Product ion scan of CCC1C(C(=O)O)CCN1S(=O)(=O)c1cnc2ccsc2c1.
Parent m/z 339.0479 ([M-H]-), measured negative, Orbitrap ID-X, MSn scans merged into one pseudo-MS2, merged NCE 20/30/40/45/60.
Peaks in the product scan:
56.980=6 / 61.971=2 "NOS-" / 63.962=6 "O2S-" / 64.970=6 "HO2S-" / 77.965=6 "NO2S-" / 79.981=3 "H2NO2S-" / 96.082=5 "C6H10N-" / 134.007=93 "C7H4NS-" / 149.018=18 / 177.997=3 / 180.966=3 "C7H3NOS2-" / 197.969=65 "C7H4NO2S2-" / 212.980=29 "C7H5N2O2S2-" / 231.096=2 / 295.058=100 "C13H15N2O2S2-" / 339.048=8 "C14H15N2O4S2-"
